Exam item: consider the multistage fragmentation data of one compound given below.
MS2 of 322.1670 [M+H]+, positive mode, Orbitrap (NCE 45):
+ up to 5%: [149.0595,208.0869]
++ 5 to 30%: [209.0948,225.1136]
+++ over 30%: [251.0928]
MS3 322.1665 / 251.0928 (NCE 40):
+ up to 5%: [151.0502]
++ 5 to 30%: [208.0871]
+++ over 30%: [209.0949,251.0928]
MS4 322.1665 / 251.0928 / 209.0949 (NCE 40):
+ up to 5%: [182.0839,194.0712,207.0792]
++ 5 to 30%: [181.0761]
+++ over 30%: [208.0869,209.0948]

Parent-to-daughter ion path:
C18H20N5O+, minus C4H9N gives C14H11N4O+, minus CNO gives C13H11N3+
{"formula": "C18H19N5O", "smiles": "O=C(NCc1ccc(-n2cnc3ccccc32)nc1)NC1CCC1"}
